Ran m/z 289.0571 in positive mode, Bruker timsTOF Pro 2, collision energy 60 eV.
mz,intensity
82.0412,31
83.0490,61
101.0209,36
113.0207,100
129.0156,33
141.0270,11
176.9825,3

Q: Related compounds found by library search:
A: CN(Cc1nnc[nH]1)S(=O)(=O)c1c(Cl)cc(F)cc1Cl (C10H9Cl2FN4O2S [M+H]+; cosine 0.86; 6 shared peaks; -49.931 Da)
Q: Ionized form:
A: [M+H]+
Q: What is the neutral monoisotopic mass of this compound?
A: 288.0493
Q: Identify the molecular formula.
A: C10H10F2N4O2S
Q: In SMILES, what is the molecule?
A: CN(Cc1nnc[nH]1)S(=O)(=O)c1ccc(F)cc1F
